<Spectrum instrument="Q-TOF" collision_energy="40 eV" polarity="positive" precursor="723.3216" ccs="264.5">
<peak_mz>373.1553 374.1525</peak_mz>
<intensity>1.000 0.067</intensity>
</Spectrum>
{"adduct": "[2M+Na]+", "neutral_mass": "350.1664", "formula": "C18H26N2O3S"}
